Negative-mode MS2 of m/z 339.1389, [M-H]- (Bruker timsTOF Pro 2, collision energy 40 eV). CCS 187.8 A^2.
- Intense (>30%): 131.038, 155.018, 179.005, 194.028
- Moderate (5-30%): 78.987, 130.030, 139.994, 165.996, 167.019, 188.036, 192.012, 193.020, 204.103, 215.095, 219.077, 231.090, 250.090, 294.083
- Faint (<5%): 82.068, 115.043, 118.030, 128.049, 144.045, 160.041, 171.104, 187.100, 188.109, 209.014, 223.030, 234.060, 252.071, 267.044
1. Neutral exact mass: 340.1457
2. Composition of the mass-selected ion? C16H23N2O4S-
3. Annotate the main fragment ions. 294.083 C14H16NO4S-; 215.095 C13H13NO2-; 204.103 C12H14NO2-; 194.028 C9H8NO2S-; 179.005 C8H5NO2S-; 155.018 C7H7O2S-; 139.994 C6H4O2S-; 78.987 CH3O2S-
4. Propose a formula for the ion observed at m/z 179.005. C8H5NO2S-
5. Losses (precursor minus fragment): C2H7N (dimethylamine or ethylamine) to 294.083
6. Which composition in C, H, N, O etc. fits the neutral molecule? C16H24N2O4S
7. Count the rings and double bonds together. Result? 6
8. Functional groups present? amide, benzene ring
9. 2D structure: CC(C)CC(NC(=O)c1ccc(S(C)(=O)=O)cc1)C(=O)N(C)C
